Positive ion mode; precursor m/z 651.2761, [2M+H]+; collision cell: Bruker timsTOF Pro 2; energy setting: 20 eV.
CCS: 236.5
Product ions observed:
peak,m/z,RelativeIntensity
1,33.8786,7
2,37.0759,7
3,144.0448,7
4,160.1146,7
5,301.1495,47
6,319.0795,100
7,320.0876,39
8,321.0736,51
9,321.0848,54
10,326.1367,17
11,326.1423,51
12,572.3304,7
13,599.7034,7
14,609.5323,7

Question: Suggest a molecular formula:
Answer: C17H16FN5O
Question: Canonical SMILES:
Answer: O=C(NCCCc1cccc(F)c1)c1cncc(-n2ccnn2)c1
